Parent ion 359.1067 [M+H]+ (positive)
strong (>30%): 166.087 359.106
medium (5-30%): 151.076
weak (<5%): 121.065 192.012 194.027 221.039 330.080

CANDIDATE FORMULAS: C18H18N2O4S (+1.9 ppm), C11H13ClF2N10 (+3.6 ppm), C15H17ClF2N4O2 (-3.9 ppm), C15H28Cl2OS2 (+9.9 ppm); 118 CHNOPSFCl formulas within 10 ppm
FORMULA: C18H18N2O4S
RDBE: 11
SMILES: COc1ccc(CNS(=O)(=O)c2cnc3ccccc3c2)c(OC)c1
NAME: N-[(2,4-dimethoxyphenyl)methyl]quinoline-3-sulfonamide
INSTRUMENT: Bruker timsTOF Pro 2
COLLISION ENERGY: 20 eV
CCS: 172.8
